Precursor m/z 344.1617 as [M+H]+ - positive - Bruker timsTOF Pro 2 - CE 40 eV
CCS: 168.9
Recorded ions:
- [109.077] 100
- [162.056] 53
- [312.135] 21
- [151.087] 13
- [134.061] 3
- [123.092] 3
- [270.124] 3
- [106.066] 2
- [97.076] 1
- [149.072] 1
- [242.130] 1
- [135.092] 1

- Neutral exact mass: 343.1532
- Formula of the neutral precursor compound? C18H21N3O4
- What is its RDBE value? 10
- Functional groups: ester, amide, methoxy, benzene ring, pyrazole
- Structure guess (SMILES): COC(=O)c1cccc2c1OCCN2C(=O)CCc1cnn(C)c1C
- Compound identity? methyl 4-[3-(1,5-dimethyl-1H-pyrazol-4-yl)propanoyl]-3,4-dihydro-2H-1,4-benzoxazine-8-carboxylate
